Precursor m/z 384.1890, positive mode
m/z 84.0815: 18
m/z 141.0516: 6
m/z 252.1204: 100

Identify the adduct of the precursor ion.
[M+H]+
MolecularFormula:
C22H23F2N3O
Deduced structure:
C(Cc1cc(F)ccc1F)C(=O)N1CCCC1Cn1c(C)nc2ccccc21
Instrument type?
Bruker timsTOF Pro 2
Which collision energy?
40 eV
Collision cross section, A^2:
177.8
